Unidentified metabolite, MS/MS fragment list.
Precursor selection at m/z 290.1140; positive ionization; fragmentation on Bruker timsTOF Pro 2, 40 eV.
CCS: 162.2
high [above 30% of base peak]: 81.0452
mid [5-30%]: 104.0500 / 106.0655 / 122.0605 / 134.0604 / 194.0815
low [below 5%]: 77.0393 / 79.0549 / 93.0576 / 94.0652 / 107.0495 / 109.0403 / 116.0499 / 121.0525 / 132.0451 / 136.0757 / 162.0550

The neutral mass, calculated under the [M+H]+ assumption, is 290.1140 - 1.0073 = 289.1067 Da.
10 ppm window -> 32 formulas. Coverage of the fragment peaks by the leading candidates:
C14H15N3O4 +1.6 ppm, 100%
C12H17F2N3OS +2.4 ppm, 98%
C8H16N7O3P +5.2 ppm, 100%
Rather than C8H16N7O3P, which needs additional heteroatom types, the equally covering C14H15N3O4 is selected (+1.6 ppm, RDBE 9).
Assign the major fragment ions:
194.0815 C10H12NO3+, loss of C4H4N2O
134.0604 C8H8NO+, loss of C6H8N2O3
122.0605 C7H8NO+, loss of C7H8N2O3
106.0655 C7H8N+, loss of C7H8N2O4
81.0452 C4H5N2+, loss of C10H11NO4
Fragmentation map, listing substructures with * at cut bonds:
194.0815 *CC(=O)Nc1cccc(OCC(*)=O)c1
134.0604 *CC(=O)Nc1cccc(*)c1
122.0605 *COc1cccc(N*)c1
81.0452 *Cn1cccn1
These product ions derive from COC(=O)COc1cccc(NC(=O)Cn2cccn2)c1, molecular formula C14H15N3O4.
